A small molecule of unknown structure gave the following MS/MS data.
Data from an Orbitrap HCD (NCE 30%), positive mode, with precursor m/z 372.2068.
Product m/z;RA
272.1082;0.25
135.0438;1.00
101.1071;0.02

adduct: [M+H]+
formula: C21H26FN3O2
smiles: COc1ccccc1C(=O)NCC(c1ccc(F)cc1)N1CCN(C)CC1
